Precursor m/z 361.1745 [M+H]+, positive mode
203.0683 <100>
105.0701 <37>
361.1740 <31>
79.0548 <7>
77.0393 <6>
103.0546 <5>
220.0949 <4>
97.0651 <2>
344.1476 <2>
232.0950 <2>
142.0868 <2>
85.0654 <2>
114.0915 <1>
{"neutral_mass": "360.1661", "formula": "C17H23F3N2O3", "smiles": "Cc1ccc(CNC(=O)C2(CN)CCOCC2)c(OCC(F)(F)F)c1", "instrument": "Bruker timsTOF Pro 2", "collision_energy": "stepped 20/40/60 eV"}
